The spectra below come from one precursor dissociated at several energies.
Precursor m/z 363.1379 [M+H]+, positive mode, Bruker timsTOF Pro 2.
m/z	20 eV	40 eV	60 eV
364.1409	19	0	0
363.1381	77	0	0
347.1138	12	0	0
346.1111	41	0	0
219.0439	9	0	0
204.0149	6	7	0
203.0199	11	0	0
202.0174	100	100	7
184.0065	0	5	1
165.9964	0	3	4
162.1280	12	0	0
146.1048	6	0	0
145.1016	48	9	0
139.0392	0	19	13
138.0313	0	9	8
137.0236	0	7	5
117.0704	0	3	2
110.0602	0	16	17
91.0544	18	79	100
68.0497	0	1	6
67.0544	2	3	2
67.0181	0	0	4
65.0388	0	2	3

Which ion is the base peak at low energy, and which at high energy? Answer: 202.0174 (C7H8NO4S+) and 91.0544 (C7H7+), respectively.
{"formula": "C18H22N2O4S", "smiles": "Cc1oc(C)c(S(N)(=O)=O)c1C(=O)NCC1(c2ccccc2)CCC1"}
